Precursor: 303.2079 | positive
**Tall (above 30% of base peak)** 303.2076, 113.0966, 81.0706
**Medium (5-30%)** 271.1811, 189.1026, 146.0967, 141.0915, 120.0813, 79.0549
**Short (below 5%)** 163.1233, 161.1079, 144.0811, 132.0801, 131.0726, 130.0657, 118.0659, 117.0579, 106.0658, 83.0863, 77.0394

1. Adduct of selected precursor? [M+H]+
2. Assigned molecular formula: C18H26N2O2
3. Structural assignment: COCC1(C(=O)N2CCC(c3ccncc3)CC2)CCCC1
4. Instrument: Bruker timsTOF Pro 2
5. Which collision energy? stepped 20/40/60 eV
